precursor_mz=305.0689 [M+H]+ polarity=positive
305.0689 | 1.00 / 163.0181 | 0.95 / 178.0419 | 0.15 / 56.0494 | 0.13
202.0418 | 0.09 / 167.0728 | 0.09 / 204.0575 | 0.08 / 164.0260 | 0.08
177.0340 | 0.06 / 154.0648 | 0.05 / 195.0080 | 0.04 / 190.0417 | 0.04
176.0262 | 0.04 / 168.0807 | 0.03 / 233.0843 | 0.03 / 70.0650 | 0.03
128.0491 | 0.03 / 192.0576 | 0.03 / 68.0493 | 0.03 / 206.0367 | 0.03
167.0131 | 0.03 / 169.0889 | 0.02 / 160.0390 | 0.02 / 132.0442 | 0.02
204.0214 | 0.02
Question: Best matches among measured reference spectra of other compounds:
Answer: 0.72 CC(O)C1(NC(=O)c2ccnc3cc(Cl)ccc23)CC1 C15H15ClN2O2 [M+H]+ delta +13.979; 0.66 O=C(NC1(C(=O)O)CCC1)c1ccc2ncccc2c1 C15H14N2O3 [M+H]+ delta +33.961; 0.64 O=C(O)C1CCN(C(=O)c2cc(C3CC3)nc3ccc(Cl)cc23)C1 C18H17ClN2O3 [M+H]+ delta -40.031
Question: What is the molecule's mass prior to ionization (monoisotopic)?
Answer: 304.0615
Question: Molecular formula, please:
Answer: C15H13ClN2O3
Question: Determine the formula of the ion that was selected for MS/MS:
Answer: C15H14ClN2O3+
Question: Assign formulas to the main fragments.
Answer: 233.0843 C13H14ClN2+, 164.0260 C9H7ClN+, 56.0494 C3H6N+
Question: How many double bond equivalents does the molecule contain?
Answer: 10
Question: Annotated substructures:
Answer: carboxylic acid, amide, benzene ring, pyridine, aryl chloride
Question: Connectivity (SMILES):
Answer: c1cc(Cl)cc2nccc(C(=O)N(CC(=O)O)C3CC3)c12
Question: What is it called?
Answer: 2-[1-(7-chloroquinolin-4-yl)-N-cyclopropylformamido]acetic acid
Question: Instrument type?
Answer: Orbitrap ID-X
Question: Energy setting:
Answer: NCE 20/45/60 merged
